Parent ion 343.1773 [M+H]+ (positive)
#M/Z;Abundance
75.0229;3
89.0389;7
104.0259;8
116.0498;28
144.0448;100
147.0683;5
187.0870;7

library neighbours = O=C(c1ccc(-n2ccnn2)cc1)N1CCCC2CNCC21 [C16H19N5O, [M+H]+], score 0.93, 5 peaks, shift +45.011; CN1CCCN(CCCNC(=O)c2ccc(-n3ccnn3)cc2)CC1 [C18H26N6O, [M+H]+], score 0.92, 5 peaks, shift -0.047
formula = C18H22N4O3
fragments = 144.0448 C9H6NO+, 116.0498 C8H6N+, 89.0389 C7H5+
groups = amide; alcohol; benzene ring; morpholine
name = 2-{4-[4-(1H-1,2,3-triazol-1-yl)benzoyl]morpholin-3-yl}cyclopentan-1-ol
smiles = O=C(c1ccc(-n2ccnn2)cc1)N1CCOCC1C1CCCC1O
instrument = Bruker timsTOF Pro 2
collision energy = 40 eV
ccs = 184.1
